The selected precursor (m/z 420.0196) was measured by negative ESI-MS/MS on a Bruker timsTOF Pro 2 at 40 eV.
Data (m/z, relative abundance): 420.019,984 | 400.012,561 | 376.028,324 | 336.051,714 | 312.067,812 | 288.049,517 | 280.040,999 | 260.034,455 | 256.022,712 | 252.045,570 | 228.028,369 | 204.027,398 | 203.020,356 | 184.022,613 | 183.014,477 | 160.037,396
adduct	[M-H]-
neutral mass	421.0243
precursor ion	C16H10F4NO6S-
fragments	400.012 C16H9F3NO6S-, 184.022 C8H4F2NO2-, 160.037 C7H5F3N-
neutral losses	FH (hydrogen fluoride) to 400.012
formula	C16H11F4NO6S
rdbe	10
groups	carboxylic acid; ester; methoxy; aniline nitrogen; sulfonamide; benzene ring; trifluoromethyl
smiles	COC(=O)c1ccc(F)cc1S(=O)(=O)Nc1ccc(C(=O)O)c(C(F)(F)F)c1
